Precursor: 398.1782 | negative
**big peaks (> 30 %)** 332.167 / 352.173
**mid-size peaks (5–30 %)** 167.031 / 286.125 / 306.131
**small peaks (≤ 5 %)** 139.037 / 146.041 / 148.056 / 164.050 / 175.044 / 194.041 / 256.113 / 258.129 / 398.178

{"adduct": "[M+HCOO]-", "candidate_formulas": "C13H27N3O8 (+0.5 ppm), C19H25F2NO3 (-0.7 ppm), C22H24FNO2 (+2.5 ppm), C17H22F3N5 (-7.7 ppm), C15H29FNO5P (+9.2 ppm); 36 CHNOPSFCl formulas within 10 ppm", "formula": "C19H25F2NO3", "groups": "amide, benzene ring, aryl fluoride", "smiles": "CCOC1CC(NC(=O)CCc2cc(F)ccc2F)C12CCOCC2", "instrument": "Bruker timsTOF Pro 2", "collision_energy": "stepped 20/40/60 eV", "ccs": "194.4"}
